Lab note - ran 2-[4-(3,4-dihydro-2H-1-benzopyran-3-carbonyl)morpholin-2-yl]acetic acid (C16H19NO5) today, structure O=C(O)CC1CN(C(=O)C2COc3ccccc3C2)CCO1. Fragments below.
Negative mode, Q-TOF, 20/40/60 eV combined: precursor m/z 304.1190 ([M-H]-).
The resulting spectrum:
304.119	66% = C16H18NO5-
260.130	23% = C15H18NO3-
220.098	11% = C12H14NO3-
177.057	31% = C10H9O3-
159.046	51% = C10H7O2-
154.089	3% = C8H12NO2-
144.067	27% = C6H10NO3-
133.067	100% = C9H9O-
131.051	19% = C9H7O-
110.062	2% = C6H8NO-
107.051	4% = C7H7O-
100.077	8% = C5H10NO-
93.036	2% = C6H5O-
Ion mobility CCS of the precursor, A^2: 173.5
